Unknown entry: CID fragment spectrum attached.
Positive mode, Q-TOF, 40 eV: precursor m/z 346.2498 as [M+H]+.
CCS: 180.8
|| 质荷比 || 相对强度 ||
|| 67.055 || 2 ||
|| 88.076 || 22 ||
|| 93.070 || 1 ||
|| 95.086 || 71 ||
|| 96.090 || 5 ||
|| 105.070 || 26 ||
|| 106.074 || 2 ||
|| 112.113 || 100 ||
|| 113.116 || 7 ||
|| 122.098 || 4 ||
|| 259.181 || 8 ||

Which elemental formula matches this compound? C20H31N3O2
Putative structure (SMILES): C1CN(C2(CNC(=O)NCCc3ccccc3)CCCCC2)CCO1
